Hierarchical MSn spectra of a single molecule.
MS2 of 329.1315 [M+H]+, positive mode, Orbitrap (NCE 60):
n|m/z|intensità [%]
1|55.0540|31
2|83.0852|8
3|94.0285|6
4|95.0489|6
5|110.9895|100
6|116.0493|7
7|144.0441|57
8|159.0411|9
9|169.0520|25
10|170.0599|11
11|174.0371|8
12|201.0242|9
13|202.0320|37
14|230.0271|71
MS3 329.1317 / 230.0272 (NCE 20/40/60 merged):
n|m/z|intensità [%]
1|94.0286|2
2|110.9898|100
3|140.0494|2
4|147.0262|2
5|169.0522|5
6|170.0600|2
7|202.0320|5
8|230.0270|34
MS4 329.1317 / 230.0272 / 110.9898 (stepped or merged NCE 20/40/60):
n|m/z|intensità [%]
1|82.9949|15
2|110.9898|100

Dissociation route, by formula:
C18H21N2O2S+, minus C6H13N gives C12H8NO2S+, minus C7H5NO gives C5H3OS+
Q: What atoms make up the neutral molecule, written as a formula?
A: C18H20N2O2S
Q: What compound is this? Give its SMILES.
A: CC1CCN(C(=O)c2cccc(NC(=O)c3cccs3)c2)CC1
